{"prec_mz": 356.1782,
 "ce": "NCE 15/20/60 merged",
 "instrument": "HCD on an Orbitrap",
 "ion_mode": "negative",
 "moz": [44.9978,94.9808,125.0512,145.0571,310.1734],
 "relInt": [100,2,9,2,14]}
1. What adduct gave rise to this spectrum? [M+HCOO]-
2. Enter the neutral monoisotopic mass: 311.1809
3. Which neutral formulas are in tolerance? C13H30ClN3OS (+0.6 ppm), C12H30N3O2PS (+1.2 ppm), C10H25N5O6 (-1.6 ppm), C16H23F2N3O (-3.0 ppm), C11H29N5OS2 (-4.4 ppm); 8 CHNOPSFCl formulas within 5 ppm
4. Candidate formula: C16H23F2N3O
5. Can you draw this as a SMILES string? C(C(=O)NC(C)C1CC2CCC1C2)n1nc(C(F)F)cc1C
